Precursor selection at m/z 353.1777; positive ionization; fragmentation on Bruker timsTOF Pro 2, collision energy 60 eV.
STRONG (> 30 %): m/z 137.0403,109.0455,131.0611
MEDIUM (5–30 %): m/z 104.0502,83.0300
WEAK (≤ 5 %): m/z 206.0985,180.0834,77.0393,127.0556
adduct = [M+H]+
neutral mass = 352.1699
precursor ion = C20H22FN4O+
fragments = 206.0985 C12H13FNO+; 180.0834 C10H11FNO+; 137.0403 C8H6FO+; 109.0455 C7H6F+
diagnostic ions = 109.0455 = fluorobenzyl
formula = C20H21FN4O
rdbe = 12
groups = amide, tertiary amine, benzene ring, piperazine, imidazole, aryl fluoride
name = 2-{[4-(3-fluoro-5-methylbenzoyl)piperazin-1-yl]methyl}-1H-1,3-benzodiazole
smiles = Cc1cc(F)cc(C(=O)N2CCN(Cc3nc4ccccc4[nH]3)CC2)c1
